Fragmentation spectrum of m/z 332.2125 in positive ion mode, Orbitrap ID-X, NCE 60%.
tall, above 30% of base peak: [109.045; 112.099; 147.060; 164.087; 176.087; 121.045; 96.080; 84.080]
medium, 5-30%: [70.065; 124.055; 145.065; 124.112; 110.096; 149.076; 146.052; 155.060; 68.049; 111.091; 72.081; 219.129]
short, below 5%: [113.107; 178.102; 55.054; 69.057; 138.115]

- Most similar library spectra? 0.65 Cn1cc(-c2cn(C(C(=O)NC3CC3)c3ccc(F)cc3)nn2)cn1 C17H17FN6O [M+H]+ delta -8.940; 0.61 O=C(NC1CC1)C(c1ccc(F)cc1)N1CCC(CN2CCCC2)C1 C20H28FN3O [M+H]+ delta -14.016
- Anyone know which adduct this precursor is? [M+H]+
- Which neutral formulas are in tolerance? C22H25N3 (+1.1 ppm), C14H26F5N3 (+1.6 ppm), C19H26FN3O (-2.3 ppm), C12H23F2N9 (+2.3 ppm); 8 CHNOPSFCl formulas within 5 ppm
- Which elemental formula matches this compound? C19H26FN3O
- Formula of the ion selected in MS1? C19H27FN3O+
- Which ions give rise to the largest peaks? 176.087 C11H11FN+, 164.087 C10H11FN+, 147.060 C10H8F+, 121.045 C8H6F+, 112.099 C6H12N2+, 109.045 C7H6F+, 96.080 C6H10N+, 84.080 C5H10N+
- Write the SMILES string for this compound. C1CC1NC(=O)C(c1ccc(F)cc1)N1CCC(N2CCCC2)C1
